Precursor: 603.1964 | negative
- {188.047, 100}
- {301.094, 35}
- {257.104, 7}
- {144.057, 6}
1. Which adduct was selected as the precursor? [2M-H]-
2. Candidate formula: C14H14N4O4
3. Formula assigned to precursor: C28H27N8O8-
4. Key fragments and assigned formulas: 301.094 C14H13N4O4-, 257.104 C13H13N4O2-, 144.057 C8H6N3-
5. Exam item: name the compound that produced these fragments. 4-[4-(1H-1,2,4-triazol-1-yl)benzoyl]morpholine-3-carboxylic acid
6. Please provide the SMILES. O=C(O)C1COCCN1C(=O)c1ccc(-n2cncn2)cc1
7. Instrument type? Bruker timsTOF Pro 2
8. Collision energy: 40 eV
9. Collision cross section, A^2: 231.6
